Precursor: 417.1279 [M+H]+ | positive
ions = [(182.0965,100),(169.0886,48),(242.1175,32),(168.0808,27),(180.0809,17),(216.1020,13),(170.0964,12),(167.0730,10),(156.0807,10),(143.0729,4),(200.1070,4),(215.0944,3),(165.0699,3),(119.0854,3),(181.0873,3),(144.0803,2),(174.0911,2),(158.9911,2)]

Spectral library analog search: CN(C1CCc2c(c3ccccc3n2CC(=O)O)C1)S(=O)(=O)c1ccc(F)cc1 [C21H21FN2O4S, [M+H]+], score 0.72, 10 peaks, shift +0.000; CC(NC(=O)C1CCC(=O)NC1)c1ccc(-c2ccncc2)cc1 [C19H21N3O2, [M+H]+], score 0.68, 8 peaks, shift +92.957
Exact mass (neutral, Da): 416.1206
Candidate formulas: C21H21FN2O4S (0.0 ppm), C10H21ClF4N6O5 (+2.0 ppm), C13H25F4O8P (-4.1 ppm); 113 CHNOPSFCl formulas within 5 ppm
Proposed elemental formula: C21H21FN2O4S
Proper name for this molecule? Ramatroban
Annotated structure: c1cc(S(=O)(=O)NC2CCc3c(c4ccccc4n3CCC(=O)O)C2)ccc1F
MS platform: Orbitrap ID-X
Collision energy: NCE 60%
